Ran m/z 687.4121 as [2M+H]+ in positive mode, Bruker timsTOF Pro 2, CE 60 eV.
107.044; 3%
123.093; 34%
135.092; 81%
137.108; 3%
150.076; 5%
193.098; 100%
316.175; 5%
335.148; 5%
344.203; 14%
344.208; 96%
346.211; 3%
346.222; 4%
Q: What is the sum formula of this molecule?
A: C18H25N5O2
Q: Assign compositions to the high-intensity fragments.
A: 344.208 C18H26N5O2+, 193.098 C10H13N2O2+, 137.108 C8H13N2+, 135.092 C8H11N2+, 123.093 C7H11N2+
Q: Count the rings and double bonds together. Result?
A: 9
Q: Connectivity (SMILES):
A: CCn1cnc2c1CCN(C(=O)c1nn(C)c3c1CC(C)OC3C)C2
